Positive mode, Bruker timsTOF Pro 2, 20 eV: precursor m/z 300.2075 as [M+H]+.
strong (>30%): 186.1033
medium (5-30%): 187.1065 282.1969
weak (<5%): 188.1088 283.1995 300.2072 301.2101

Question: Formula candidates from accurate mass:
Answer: C10H27ClFN7 (+0.6 ppm), C18H25N3O (+1.5 ppm), C15H26FN3O2 (-2.3 ppm), C13H25F4N3 (+5.9 ppm), C12H27F2N3O3 (-6.1 ppm); 11 CHNOPSFCl formulas within 10 ppm
Question: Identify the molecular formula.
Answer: C18H25N3O
Question: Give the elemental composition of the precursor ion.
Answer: C18H26N3O+
Question: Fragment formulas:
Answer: 282.1969 C18H24N3+, 186.1033 C11H12N3+
Question: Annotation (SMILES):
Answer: Cc1ccc(N2CCCC2C2CCCCC2(C)O)nc1C#N
